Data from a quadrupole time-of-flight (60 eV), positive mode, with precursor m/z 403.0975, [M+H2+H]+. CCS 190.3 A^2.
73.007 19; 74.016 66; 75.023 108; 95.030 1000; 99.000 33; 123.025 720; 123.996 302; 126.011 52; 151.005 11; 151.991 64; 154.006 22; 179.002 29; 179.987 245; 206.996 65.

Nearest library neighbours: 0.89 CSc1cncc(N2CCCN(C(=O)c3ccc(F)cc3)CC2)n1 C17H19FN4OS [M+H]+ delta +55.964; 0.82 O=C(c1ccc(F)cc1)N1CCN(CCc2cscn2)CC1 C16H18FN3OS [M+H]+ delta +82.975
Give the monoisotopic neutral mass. 400.0738
State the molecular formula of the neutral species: C19H14ClFN4O3
Major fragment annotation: 126.011 C6H5ClN+; 95.030 C6H4F+; 75.023 C6H3+
What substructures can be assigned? amide; benzene ring; aryl fluoride; aryl chloride
Structure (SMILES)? O=C(Nc1ccc(Cl)c(C(=O)NC2CC2)c1)c1noc(-c2cccc(F)c2)n1
Known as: N-[4-chloro-3-(cyclopropylcarbamoyl)phenyl]-5-(3-fluorophenyl)-1,2,4-oxadiazole-3-carboxamide
